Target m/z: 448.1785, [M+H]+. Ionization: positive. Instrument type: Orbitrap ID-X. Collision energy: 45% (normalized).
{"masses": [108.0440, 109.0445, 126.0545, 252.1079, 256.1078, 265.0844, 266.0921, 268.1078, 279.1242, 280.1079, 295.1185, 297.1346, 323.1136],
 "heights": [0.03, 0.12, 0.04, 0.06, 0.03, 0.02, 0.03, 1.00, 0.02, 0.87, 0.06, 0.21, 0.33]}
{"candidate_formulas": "C17H28ClFN7O2P (-0.5 ppm), C24H22FN5O3 (+1.2 ppm), C13H30FN7O5S2 (-4.8 ppm), C27H29NOS2 (+4.8 ppm); 92 CHNOPSFCl formulas within 5 ppm", "formula": "C24H22FN5O3", "fragments": "323.1136 C17H15N4O3+; 297.1346 C16H17N4O2+; 295.1185 C16H15N4O2+; 280.1079 C16H14N3O2+; 268.1078 C15H14N3O2+; 109.0445 C7H6F+", "diagnostic_ions": "109.0445 = fluorobenzyl", "smiles": "COc1ccc(-c2cc3nc4c(c(=O)n3[nH]2)CN(C(=O)NCc2cccc(F)c2)CC4)cc1"}
